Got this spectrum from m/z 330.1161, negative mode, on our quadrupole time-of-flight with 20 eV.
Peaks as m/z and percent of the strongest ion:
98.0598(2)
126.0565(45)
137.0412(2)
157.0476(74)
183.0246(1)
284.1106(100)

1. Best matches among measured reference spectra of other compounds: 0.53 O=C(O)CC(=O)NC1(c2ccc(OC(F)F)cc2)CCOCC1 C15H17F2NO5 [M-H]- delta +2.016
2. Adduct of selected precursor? [M+HCOO]-
3. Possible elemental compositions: C9H23N3O3S2 (-0.7 ppm), C14H17F2NO3 (+0.9 ppm), C9H18ClF2N5O (+3.9 ppm), C12H17ClFN5 (+7.9 ppm); 25 CHNOPSFCl formulas within 10 ppm
4. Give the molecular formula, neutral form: C14H17F2NO3
5. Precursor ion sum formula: C15H18F2NO5-
6. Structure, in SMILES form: O=C(Cc1ccc(OC(F)F)cc1)NCC1(O)CCC1
7. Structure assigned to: 2-[4-(difluoromethoxy)phenyl]-N-[(1-hydroxycyclobutyl)methyl]acetamide
